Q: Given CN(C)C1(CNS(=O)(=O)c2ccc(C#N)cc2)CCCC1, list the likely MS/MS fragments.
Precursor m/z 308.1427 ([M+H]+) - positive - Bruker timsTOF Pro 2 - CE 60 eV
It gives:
75.023 [119] C6H3+ / 76.018 [28] / 79.054 [116] C6H7+ / 81.070 [47] C6H9+ / 102.034 [999] C7H4N+ / 120.046 [47] / 130.041 [134] / 165.996 [28] C7H4NO2S+
Ion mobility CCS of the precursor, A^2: 175.0
